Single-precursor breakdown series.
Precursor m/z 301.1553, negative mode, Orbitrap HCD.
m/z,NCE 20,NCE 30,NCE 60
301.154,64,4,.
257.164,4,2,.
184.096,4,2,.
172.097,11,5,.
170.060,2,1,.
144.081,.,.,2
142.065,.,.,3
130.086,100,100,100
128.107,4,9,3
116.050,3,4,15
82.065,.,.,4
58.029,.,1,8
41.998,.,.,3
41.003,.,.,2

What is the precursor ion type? [M-H]-
Write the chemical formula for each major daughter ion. 172.097 C8H14NO3-; 130.086 C6H12NO2-; 116.050 C8H6N-
Provide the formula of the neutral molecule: C17H22N2O3
Suggested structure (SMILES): CCCCC(NC(=O)CCc1c[nH]c2ccccc12)C(=O)O
